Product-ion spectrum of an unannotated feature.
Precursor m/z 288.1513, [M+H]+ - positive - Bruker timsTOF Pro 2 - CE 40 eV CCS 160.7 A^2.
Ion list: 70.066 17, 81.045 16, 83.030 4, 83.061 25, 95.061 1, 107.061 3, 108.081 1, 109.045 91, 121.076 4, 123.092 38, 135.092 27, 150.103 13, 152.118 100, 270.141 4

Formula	C16H18FN3O
Smiles	O=C(Cc1cccc(F)c1)N1CCCC(c2ccn[nH]2)C1
